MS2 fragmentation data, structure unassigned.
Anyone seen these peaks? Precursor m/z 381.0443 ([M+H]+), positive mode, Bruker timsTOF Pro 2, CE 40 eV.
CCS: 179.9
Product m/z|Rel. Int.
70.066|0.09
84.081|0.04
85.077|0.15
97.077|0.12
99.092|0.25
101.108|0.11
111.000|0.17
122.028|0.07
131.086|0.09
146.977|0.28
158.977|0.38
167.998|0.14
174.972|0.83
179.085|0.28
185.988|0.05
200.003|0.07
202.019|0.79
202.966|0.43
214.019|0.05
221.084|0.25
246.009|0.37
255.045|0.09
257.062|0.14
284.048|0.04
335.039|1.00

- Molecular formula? C14H18Cl2N2O4S
- Putative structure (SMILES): O=C(O)C(c1cccc(Cl)c1Cl)N1CCN(S(C)(=O)=O)C(C)C1
